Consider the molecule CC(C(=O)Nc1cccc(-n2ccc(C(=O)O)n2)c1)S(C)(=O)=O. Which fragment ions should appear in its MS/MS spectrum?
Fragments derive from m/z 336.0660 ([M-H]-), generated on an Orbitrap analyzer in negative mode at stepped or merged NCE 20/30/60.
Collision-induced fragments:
strong (>30%): 184.051 [C10H6N3O-]
medium (5-30%): 50.003 [C3N-] 63.962 [O2S-] 78.985 [CH3O2S-] 107.017 [C3H7O2S-] 133.040 228.041 [C11H6N3O3-] 292.076 [C13H14N3O3S-] 336.066 [C14H14N3O5S-]
weak (<5%): 41.998 [CNO-] 157.040 [C9H5N2O-] 158.072 [C9H8N3-] 197.059 212.082 [C12H10N3O-] 251.050
